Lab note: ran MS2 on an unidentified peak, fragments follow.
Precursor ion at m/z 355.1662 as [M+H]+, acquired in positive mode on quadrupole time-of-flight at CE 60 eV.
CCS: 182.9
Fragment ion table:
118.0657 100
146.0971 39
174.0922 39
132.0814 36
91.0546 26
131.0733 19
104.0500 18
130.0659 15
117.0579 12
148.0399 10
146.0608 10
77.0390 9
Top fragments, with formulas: 174.0922 C11H12NO+; 146.0971 C10H12N+; 132.0814 C9H10N+; 118.0657 C8H8N+; 91.0546 C7H7+. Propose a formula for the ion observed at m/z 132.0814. C9H10N+. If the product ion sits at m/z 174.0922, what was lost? C9H11NO3. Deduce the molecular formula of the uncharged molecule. C20H22N2O4. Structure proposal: CCOC(=O)Nc1cccc(OCC(=O)N2CCCc3ccccc32)c1. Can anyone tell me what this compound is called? ethyl N-{3-[2-oxo-2-(1,2,3,4-tetrahydroquinolin-1-yl)ethoxy]phenyl}carbamate.
